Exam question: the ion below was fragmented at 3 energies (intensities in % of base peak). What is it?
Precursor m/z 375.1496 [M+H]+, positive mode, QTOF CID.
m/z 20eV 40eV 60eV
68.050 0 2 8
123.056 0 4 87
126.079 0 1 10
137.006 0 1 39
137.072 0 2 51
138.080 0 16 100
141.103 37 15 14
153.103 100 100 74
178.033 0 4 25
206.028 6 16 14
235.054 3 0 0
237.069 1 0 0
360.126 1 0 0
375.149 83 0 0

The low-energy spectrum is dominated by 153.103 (C8H13N2O+), the high-energy spectrum by 138.080 (C7H10N2O+).
Q: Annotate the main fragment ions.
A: 206.028 C10H8NO2S+; 178.033 C9H8NOS+; 153.103 C8H13N2O+; 141.103 C7H13N2O+; 138.080 C7H10N2O+; 137.072 C7H9N2O+; 126.079 C6H10N2O+; 123.056 C6H7N2O+
Q: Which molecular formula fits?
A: C18H22N4O3S
Q: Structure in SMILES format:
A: CCc1nn(C)c(OC)c1CNC(=O)c1sc(-c2ccc(C)o2)nc1C
